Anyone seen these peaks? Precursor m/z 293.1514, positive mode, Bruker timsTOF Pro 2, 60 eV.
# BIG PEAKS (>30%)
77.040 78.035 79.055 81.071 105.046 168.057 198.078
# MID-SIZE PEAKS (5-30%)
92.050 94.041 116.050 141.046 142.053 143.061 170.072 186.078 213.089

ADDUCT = [M+H]+
FORMULA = C16H16N6
SMILES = C(=CC1CC1)CNc1ccc2nnc(-c3ccccn3)n2n1
NAME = N-(3-cyclopropylprop-2-en-1-yl)-3-(pyridin-2-yl)-[1,2,4]triazolo[4,3-b]pyridazin-6-amine
